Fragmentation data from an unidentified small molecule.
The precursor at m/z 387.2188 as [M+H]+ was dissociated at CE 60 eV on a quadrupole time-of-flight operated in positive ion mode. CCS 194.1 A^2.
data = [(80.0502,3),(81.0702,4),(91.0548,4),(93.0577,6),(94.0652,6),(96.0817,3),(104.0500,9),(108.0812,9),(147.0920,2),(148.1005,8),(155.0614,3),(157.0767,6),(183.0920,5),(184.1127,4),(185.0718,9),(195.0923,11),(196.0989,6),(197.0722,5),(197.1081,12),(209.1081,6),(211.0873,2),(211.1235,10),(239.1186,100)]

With [M+H]+ as the ion type, we get M = 387.2188 - 1.0073 = 386.2115.
A 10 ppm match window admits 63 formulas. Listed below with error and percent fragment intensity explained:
C21H27FN4O2 -0.7 ppm, 97%
C12H29F2N8O2P -1.0 ppm, 93%
C22H31N2O2P -2.0 ppm, 97%
C24H26N4O +2.2 ppm, 97%
C23H31ClN2O -2.5 ppm, 97%
Candidate C24H26N4O preferred (+2.2 ppm, RDBE 14); candidates such as C21H27FN4O2 achieve the same coverage only with more heteroatom kinds.
Formulas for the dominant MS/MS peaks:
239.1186 C15H15N2O+, loss of C9H12N2
211.1235 C14H15N2+, loss of C10H12N2O
197.1081 C13H13N2+, loss of C11H14N2O
196.0989 C13H12N2+, loss of C11H15N2O
195.0923 C13H11N2+, loss of C11H16N2O
185.0718 C11H9N2O+, loss of C13H18N2
148.1005 C9H12N2+, loss of C15H15N2O
108.0812 C7H10N+, loss of C17H17N3O
104.0500 C7H6N+, loss of C17H21N3O
Likely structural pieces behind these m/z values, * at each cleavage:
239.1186 *C(=O)c1nc(-c2ccccc2)n2c1CCCCC2
211.1235 *c1nc(-c2ccccc2)n2c1CCCCC2
148.1005 *N1CCCC1c1ccncc1
108.0812 *CC(*)c1ccncc1
All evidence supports C24H26N4O with the connectivity c1(-c2nc(C(=O)N3CCCC3c3ccncc3)c3n2CCCCC3)ccccc1.
